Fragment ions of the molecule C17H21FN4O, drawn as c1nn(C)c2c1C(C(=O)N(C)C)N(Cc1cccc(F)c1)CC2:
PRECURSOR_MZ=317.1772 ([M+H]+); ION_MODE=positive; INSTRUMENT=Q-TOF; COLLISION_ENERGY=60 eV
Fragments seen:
83.0296 9
109.0452 100 C7H6F+
152.1191 9
